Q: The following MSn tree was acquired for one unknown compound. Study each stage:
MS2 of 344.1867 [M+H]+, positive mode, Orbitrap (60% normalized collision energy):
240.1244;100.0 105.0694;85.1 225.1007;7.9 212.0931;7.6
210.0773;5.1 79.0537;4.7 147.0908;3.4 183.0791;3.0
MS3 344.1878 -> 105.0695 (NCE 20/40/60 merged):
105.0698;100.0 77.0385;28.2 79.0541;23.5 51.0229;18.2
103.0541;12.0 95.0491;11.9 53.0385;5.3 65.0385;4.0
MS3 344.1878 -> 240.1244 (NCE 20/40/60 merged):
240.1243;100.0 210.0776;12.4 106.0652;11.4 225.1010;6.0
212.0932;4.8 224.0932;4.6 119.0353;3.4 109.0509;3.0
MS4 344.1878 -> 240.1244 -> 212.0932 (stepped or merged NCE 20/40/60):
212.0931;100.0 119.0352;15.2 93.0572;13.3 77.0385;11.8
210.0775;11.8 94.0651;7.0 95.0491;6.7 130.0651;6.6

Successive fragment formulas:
C21H22N5+ -(C13H13N5)-> C8H9+
C21H22N5+ -(C8H8)-> C13H14N5+ -(C2H4)-> C11H10N5+
- What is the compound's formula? C21H21N5
- SMILES: CCc1ccc(Nc2ncnc3c2cnn3Cc2ccc(C)cc2)cc1
